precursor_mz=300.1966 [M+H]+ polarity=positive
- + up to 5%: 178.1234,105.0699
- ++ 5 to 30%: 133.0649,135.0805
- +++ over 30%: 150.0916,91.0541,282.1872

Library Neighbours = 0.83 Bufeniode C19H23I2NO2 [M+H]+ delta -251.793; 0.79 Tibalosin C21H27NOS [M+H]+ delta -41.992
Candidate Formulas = C12H25N7S (+0.4 ppm), C14H28F3NS (-0.4 ppm), C11H27ClFN5O (+1.7 ppm), C19H25NO2 (+2.7 ppm); 9 CHNOPSFCl formulas within 5 ppm
Formula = C19H25NO2
Name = Lopac-N-153
Smiles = c1(C(O)C(C)NC(C)CCc2ccccc2)ccc(O)cc1
Instrument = Orbitrap ID-X
Collision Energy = NCE 30%
